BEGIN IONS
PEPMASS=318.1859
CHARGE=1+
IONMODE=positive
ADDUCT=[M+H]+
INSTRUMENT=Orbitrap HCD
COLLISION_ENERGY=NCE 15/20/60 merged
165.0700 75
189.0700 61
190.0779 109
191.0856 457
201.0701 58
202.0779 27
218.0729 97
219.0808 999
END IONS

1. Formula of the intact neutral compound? C22H23NO
2. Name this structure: (E/Z)-BCI
3. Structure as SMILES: c12ccccc1C(NC1CCCCC1)C(=Cc1ccccc1)C2=O
